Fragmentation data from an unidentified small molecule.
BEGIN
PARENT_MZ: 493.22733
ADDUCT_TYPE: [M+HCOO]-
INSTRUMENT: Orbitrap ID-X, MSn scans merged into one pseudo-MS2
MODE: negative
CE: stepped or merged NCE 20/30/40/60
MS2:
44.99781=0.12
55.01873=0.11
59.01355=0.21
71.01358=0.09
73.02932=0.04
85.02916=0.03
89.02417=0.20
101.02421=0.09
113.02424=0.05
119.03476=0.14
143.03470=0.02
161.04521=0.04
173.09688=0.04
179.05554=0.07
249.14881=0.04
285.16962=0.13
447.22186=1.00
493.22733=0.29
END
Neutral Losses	CH2O2 (formic acid from the adduct) to 447.22186
Formula	C21H36O10
Smiles	CC(C)(OC1OC(CO)C(O)C(O)C1O)C1CCC(O)(CO)C2CC(=O)C(C)(O)C2C1
Name	Atractyloside A
Main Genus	Atractylodes
